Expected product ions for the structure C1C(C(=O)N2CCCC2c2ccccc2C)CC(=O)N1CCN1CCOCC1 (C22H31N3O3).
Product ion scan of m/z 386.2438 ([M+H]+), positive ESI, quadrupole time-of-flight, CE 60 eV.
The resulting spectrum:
110.061:100[C6H8NO+] 82.065:23[C5H8N+] 145.102:21[C11H13+] 105.071:13[C8H9+] 299.175:10[C18H23N2O2+] 130.078:7[C10H10+] 114.092:6[C6H12NO+] 117.070:6[C9H9+] 143.086:4[C11H11+] 112.076:2[C6H10NO+]
